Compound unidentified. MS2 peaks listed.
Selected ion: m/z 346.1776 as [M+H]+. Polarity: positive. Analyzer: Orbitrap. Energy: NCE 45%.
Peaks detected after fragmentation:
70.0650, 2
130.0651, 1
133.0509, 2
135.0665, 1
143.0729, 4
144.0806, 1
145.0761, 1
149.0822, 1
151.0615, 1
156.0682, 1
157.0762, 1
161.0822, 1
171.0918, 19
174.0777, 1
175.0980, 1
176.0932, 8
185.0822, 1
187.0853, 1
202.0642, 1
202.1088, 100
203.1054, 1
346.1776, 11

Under [M+H]+, neutral M equals 346.1776 - 1.0073 = 345.1703 Da.
Within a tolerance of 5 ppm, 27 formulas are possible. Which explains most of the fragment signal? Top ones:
C19H19N7 +0.4 ppm, 98%
C16H20FN7O -2.9 ppm, 100%
C18H24ClN5 -4.9 ppm, 98%
Coverage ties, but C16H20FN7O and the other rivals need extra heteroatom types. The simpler C19H19N7 is right (+0.4 ppm; RDBE 14).
Identify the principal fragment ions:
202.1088 C10H12N5+, loss of C9H8N2
176.0932 C8H10N5+, loss of C11H10N2
171.0918 C11H11N2+, loss of C8H9N5
Annotated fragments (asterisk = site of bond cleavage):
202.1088 *CCN(CC*)c1ncnc2ncn(C)c12
The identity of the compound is Cn1cnc2ncnc(N3CCN(c4ccnc5ccccc45)CC3)c21, formula C19H19N7.
Isomers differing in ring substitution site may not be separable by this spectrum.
